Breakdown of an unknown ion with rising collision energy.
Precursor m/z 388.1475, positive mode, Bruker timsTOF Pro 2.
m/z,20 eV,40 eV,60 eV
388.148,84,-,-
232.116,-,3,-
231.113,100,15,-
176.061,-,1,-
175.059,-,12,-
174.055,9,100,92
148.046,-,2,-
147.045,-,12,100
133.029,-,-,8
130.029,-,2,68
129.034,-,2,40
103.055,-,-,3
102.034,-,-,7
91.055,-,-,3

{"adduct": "[M+H]+", "fragments": "231.113 C13H15N2O2+, 174.055 C10H8NO2+, 130.029 C8H4NO+, 129.034 C9H5O+", "formula": "C20H19F2N3O3", "smiles": "CCN(CCN1C(=O)c2ccccc2C1=O)CC(=O)Nc1c(F)cccc1F"}
